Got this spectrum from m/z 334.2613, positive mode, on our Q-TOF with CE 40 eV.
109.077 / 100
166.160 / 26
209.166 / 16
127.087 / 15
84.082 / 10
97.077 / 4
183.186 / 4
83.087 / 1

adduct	[M+H]+
candidate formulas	C15H32FN5O2 (+0.1 ppm), C17H36ClN3O (-2.0 ppm), C18H31N5O (+3.5 ppm), C15H35N5OS (-6.6 ppm), C17H35NO5 (+7.5 ppm); 7 CHNOPSFCl formulas within 10 ppm
formula	C18H31N5O
fragments	209.166 C12H21N2O+, 166.160 C11H20N+, 109.077 C6H9N2+
name	1-[(1-cyclohexylpyrrolidin-2-yl)methyl]-3-[(1,5-dimethyl-1H-pyrazol-4-yl)methyl]urea
smiles	c1(CNC(=O)NCC2CCCN2C2CCCCC2)cnn(C)c1C
